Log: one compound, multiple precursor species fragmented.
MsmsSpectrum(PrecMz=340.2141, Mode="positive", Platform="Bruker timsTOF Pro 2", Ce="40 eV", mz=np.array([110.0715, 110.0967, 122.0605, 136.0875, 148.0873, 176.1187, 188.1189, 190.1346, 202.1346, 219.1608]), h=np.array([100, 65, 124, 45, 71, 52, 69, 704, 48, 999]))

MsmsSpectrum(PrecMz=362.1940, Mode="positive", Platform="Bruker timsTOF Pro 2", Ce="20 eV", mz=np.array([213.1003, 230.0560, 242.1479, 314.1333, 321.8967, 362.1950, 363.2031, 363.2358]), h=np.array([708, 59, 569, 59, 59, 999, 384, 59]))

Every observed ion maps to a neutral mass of 339.2068 from 340.2141 as [M+H]+; 339.2048 from 362.1940 as [M+Na]+.
1. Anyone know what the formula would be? C19H25N5O
2. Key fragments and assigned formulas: from the [M+H]+ precursor, 219.1608 C12H19N4+, 190.1346 C11H16N3+, 148.0873 C8H10N3+, 122.0605 C7H8NO+, 110.0715 C5H8N3+
3. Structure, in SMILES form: Cc1cc(C)c(C(=O)N2CC(c3nc(C4CC4)n[nH]3)C(C3CC3)C2)[nH]1
